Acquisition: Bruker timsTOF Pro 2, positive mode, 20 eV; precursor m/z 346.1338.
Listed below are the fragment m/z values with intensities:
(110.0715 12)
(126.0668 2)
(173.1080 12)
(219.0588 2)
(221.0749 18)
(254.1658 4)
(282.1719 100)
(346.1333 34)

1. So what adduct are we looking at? [M+H]+
2. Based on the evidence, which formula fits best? C16H19N5O2S
3. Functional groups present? benzene ring; imidazole
4. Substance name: 3-({[1-(2,5-dimethylphenyl)-1H-imidazol-2-yl]sulfonyl}methyl)-4,5-dimethyl-4H-1,2,4-triazole
5. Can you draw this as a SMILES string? Cc1ccc(C)c(-n2ccnc2S(=O)(=O)Cc2nnc(C)n2C)c1
